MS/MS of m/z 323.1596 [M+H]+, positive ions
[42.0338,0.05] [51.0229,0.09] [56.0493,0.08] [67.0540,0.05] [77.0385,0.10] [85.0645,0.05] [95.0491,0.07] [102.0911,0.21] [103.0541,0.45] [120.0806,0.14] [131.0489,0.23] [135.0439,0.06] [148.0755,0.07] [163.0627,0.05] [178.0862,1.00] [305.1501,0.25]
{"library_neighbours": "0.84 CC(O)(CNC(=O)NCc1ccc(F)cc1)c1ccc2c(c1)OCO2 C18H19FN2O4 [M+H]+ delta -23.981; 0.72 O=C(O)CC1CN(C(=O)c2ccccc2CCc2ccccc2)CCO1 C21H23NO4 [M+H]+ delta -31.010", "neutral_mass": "322.1529", "formula": "C16H22N2O5", "neutral_losses": "H2O (water) to 305.1501", "smiles": "CC(O)(CNC(=O)NC1CCOCC1)c1ccc2c(c1)OCO2", "instrument": "Orbitrap ID-X, MSn scans merged into one pseudo-MS2", "collision_energy": "merged NCE 20/30/40/60"}
